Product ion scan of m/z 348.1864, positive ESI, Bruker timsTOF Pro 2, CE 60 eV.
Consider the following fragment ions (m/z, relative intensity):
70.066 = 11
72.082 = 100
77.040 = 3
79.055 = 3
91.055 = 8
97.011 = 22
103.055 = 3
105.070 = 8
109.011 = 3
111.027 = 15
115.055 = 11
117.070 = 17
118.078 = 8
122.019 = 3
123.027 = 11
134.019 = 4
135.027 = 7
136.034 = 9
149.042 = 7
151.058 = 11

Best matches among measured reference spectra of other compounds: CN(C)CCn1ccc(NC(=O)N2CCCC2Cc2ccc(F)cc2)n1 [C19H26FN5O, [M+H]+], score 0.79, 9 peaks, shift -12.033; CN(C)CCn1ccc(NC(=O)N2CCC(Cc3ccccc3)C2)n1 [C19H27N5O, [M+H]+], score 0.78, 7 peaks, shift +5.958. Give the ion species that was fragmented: [M+H]+. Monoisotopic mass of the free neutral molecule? 347.1780. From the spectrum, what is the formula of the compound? C17H25N5OS. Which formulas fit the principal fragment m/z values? 151.058 C9H11S+; 123.027 C7H7S+; 111.027 C6H7S+; 97.011 C5H5S+; 72.082 C4H10N+. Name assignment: N-{1-[2-(dimethylamino)ethyl]-1H-pyrazol-3-yl}-4-ethyl-4H,5H,6H,7H-thieno[3,2-c]pyridine-5-carboxamide. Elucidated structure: CCC1c2ccsc2CCN1C(=O)Nc1ccn(CCN(C)C)n1.
